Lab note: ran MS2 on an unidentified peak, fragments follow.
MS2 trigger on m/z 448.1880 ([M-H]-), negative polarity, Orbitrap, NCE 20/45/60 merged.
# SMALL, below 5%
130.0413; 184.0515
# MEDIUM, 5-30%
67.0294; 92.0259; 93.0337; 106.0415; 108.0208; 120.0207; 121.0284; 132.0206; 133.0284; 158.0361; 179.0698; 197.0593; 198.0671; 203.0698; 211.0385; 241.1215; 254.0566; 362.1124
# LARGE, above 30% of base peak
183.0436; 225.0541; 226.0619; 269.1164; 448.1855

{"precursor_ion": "C25H26N3O5-", "fragments": "203.0698 C10H9N3O2-; 184.0515 C10H6N3O-; 179.0698 C8H9N3O2-; 158.0361 C8H4N3O-; 130.0413 C7H4N3-", "formula": "C25H27N3O5", "smiles": "CCCOc1ccc(C(O)=C2C(=O)C(=O)N(CCCn3ccnc3)C2c2ccc(C)o2)cc1"}
